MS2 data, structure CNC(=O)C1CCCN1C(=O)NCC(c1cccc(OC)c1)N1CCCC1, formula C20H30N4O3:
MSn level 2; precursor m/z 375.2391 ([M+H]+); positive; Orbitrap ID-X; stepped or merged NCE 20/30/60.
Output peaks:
70.065 25 C4H8N+
72.080 50 C4H10N+
98.060 3 C5H8NO+
129.102 8 C6H13N2O+
130.065 4 C9H8N+
133.052 3 C8H7NO+
155.081 4 C7H11N2O2+
158.060 22 C10H8NO+
161.047 8
162.066 2
176.071 48 C10H10NO2+
247.144 100 C14H19N2O2+
304.166 2 C16H22N3O3+
